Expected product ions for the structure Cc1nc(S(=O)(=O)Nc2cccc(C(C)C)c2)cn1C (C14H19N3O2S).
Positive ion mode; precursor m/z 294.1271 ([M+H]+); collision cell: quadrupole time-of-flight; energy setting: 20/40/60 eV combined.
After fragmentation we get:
above 30% of base peak: [120.0812 [C8H10N+], 135.1047 [C9H13N+], 294.1277 [C14H20N3O2S+]]
5-30%: [97.0764 [C5H9N2+], 103.0545 [C8H7+], 106.0655, 107.0733, 159.0227]
